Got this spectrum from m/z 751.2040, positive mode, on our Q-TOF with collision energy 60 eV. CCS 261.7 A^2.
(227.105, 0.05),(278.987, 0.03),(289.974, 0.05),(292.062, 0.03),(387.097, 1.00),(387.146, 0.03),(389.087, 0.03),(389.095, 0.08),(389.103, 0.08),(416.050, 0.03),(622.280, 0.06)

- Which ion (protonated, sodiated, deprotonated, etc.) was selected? [2M+Na]+
- Exact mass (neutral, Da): 364.1068
- Neutral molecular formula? C15H19F3N2O3S
- What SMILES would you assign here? C1CCCC1(NS(=O)(=O)c1ccc(C(F)(F)F)cc1)C(=O)NCC
